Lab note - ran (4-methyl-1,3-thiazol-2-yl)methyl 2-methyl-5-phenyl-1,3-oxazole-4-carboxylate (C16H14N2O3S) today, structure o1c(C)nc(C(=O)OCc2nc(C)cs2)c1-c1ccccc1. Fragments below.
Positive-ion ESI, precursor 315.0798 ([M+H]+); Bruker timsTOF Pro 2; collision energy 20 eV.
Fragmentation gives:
Tall (>30%): [112.022]
Medium (5-30%): [186.056	271.091]
Short (<5%): [114.018	315.080]
CCS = 170.6
